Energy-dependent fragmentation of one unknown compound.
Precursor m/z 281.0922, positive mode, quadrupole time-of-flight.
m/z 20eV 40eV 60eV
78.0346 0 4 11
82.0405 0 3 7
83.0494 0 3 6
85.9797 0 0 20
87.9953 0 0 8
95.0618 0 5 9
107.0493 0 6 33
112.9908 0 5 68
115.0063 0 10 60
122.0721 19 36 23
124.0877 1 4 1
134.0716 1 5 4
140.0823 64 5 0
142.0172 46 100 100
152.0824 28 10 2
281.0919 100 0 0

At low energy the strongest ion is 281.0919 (C11H14ClN6O+), but at high energy 142.0172 (C5H5ClN3+) outgrows it.
Give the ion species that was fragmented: [M+H]+. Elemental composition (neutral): C11H13ClN6O. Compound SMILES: Clc1cnc(NCC2CCOC2c2ncn[nH]2)nc1.
